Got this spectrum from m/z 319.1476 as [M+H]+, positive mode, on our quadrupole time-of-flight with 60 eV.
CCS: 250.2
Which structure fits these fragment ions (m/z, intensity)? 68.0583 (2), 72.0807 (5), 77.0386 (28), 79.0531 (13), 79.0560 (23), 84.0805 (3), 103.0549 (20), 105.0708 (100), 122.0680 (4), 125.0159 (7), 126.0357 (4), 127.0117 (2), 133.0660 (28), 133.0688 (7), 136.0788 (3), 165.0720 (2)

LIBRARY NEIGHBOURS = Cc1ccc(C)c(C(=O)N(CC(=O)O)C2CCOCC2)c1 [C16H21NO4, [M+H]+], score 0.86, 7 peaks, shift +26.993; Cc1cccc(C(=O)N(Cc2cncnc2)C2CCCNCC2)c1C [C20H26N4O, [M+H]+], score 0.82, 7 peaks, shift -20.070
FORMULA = C17H22N2O2S
FRAGMENTS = 133.0660 C9H9O+, 125.0159 C5H5N2S+, 105.0708 C8H9+, 103.0549 C8H7+, 77.0386 C6H5+
SMILES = Cc1ccc(C(=O)N2CSCC2C(=O)N2CCCC2)cc1C
